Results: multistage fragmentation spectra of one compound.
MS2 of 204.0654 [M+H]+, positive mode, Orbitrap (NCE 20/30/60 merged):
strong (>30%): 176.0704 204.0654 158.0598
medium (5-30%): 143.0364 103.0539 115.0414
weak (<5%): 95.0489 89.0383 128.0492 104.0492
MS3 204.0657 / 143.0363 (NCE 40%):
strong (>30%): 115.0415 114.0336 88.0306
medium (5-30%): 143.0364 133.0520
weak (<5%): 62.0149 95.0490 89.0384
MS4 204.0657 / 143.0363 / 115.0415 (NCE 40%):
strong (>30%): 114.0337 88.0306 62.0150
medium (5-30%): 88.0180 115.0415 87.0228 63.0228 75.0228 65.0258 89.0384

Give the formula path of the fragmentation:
C11H10NO3+, minus C2H5O2 gives C9H5NO+, minus CO gives C8H5N+
{"formula": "C11H9NO3", "smiles": "COc1ccc2nc(C(=O)O)ccc2c1"}
